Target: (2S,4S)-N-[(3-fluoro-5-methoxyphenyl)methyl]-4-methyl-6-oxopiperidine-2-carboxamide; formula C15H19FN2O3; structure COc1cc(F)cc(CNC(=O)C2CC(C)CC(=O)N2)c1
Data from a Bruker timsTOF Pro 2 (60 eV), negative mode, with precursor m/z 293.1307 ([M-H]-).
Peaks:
<pre>
91.020 <6>
92.051 <4>
96.045 <4>
105.033 <16>
110.017 <100>
110.063 <20>
116.013 <4>
120.024 <5>
124.028 <7>
124.033 <18>
124.038 <4>
124.042 <6>
125.040 <26>
136.018 <7>
138.033 <5>
139.039 <11>
146.027 <5>
149.026 <6>
197.048 <4>
202.067 <5>
</pre>
